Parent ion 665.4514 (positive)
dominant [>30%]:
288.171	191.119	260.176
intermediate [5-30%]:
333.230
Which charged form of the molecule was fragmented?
[2M+H]+
Which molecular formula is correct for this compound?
C18H28N4O2
Peak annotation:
333.230 C18H29N4O2+, 288.171 C16H22N3O2+, 260.176 C15H22N3O+, 191.119 C11H15N2O+
Give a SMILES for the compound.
Cc1c(C(=O)N2CCCC2C(=O)N(C)C)cnn1C1CCCCC1
Instrument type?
Bruker timsTOF Pro 2
CE:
40 eV
Collision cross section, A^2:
260.5
